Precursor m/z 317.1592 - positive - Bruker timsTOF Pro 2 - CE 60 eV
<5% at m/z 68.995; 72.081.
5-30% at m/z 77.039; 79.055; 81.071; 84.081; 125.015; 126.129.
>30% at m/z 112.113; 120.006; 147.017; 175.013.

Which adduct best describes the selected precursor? [M+H]+
Theoretical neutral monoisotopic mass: 316.1511
Which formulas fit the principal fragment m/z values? 175.013 C6H2F3N2O+; 147.017 C5H2F3N2+; 112.113 C7H14N+
Going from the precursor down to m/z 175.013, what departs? C8H18N2
Determine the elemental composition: C14H19F3N4O
What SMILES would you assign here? CCN1CCCCC1CNC(=O)c1cnc(C(F)(F)F)nc1
